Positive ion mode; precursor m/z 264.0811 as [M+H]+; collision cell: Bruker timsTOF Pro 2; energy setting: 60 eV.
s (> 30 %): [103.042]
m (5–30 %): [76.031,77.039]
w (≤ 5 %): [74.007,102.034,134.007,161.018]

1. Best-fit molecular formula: C12H13N3O2S
2. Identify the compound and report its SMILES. CN(CCC(=O)O)c1nnc(-c2ccccc2)s1
3. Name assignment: 3-[methyl(5-phenyl-1,3,4-thiadiazol-2-yl)amino]propanoic acid
